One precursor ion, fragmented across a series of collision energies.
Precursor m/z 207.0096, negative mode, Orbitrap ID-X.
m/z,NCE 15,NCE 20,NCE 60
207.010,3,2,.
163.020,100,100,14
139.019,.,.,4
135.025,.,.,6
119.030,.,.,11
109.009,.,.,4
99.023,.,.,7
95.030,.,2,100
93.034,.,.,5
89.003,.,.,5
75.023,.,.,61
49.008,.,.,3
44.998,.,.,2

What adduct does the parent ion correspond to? [M-H]-. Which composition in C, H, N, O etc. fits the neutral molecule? C10H5FO4. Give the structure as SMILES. O=C(O)c1cc(=O)c2ccc(F)cc2o1. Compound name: 7-Fluoro-4-oxo-4H-chromene-2-carboxylic acid.
